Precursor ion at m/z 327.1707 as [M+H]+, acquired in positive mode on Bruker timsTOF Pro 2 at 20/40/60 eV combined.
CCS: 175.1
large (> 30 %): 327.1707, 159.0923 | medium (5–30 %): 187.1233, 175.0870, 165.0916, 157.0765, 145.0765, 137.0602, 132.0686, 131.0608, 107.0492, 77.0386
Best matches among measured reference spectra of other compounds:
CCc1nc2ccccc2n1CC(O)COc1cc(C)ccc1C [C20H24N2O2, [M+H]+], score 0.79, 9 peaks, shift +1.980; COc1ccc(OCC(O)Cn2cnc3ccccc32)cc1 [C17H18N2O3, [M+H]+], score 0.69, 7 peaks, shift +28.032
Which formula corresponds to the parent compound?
C19H22N2O3
Peaks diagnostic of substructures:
77.0386 = phenyl
SMILES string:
COc1cccc(OCCCn2c(CCO)nc3ccccc32)c1
